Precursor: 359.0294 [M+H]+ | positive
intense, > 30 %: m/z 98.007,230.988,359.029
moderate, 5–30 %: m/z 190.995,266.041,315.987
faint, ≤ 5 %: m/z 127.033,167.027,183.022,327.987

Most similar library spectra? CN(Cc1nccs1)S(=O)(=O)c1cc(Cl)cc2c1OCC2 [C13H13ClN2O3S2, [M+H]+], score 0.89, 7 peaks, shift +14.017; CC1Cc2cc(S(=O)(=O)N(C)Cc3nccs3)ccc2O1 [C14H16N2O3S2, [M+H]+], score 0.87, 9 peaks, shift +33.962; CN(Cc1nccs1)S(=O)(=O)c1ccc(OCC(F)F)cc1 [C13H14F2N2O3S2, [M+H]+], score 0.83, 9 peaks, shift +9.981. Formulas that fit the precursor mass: C17H8F2N2O3S (-0.7 ppm), C14H15ClN2O3S2 (+2.4 ppm), C12H4ClFN10O (-5.8 ppm), C11H10F4N2O5S (-7.1 ppm), C7H11F5N4O3S2 (+8.0 ppm); 172 CHNOPSFCl formulas within 10 ppm. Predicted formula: C14H15ClN2O3S2. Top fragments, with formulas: 327.987 C13H11ClNO3S2+; 315.987 C12H11ClNO3S2+; 230.988 C9H8ClO3S+; 167.027 C9H8ClO+; 127.033 C5H7N2S+; 98.007 C4H4NS+. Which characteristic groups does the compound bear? sulfonamide, benzene ring, thiazole, aryl chloride. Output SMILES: CC1Cc2cc(S(=O)(=O)N(C)Cc3nccs3)cc(Cl)c2O1. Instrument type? Bruker timsTOF Pro 2. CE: 20 eV. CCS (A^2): 183.3.
